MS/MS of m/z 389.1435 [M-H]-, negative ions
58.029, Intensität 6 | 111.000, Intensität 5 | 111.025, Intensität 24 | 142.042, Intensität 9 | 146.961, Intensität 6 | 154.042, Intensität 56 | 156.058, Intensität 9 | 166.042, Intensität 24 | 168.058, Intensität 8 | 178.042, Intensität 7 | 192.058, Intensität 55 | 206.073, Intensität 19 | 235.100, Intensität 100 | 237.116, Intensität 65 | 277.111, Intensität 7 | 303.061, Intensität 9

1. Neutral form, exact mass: 390.1503
2. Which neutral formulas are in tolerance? C19H20F2N4O3 (+1.1 ppm), C13H21F2N8O2P (+3.7 ppm), C15H27N4O4PS (+4.4 ppm), C13H31ClN4O3S2 (-4.7 ppm); 61 CHNOPSFCl formulas within 5 ppm
3. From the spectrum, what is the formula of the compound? C19H20F2N4O3
4. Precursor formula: C19H19F2N4O3-
5. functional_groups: amide, benzene ring, pyrrolidine, pyrimidine, aryl fluoride
6. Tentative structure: Cc1nc(N2CC3CN(C(=O)COc4ccccc4F)CC3C2)[nH]c(=O)c1F
7. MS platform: Orbitrap ID-X
8. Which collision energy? 60% (normalized)
